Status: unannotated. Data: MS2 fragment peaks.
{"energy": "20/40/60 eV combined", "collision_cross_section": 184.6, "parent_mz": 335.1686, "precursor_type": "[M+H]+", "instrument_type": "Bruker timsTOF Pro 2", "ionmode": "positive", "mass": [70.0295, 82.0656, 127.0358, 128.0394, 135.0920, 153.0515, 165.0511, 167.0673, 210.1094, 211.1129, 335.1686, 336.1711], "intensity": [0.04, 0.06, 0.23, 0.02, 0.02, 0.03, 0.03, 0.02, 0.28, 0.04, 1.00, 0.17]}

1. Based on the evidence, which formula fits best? C17H20F2N4O
2. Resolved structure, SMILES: CCn1nncc1C(=O)N1CCC(Cc2ccc(F)c(F)c2)CC1
